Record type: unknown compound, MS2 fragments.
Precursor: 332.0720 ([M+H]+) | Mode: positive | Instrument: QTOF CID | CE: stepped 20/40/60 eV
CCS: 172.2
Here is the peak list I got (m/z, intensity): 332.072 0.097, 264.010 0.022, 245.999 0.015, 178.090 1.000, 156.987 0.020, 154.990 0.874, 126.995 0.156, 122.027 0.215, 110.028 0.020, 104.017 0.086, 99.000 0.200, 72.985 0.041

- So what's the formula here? C14H18ClNO4S
- SMILES: CC1(C)CCN(C(=O)c2cc(Cl)ccc2O)CCS1(=O)=O
- So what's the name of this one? 4-(5-chloro-2-hydroxybenzoyl)-7,7-dimethyl-1lambda6,4-thiazepane-1,1-dione
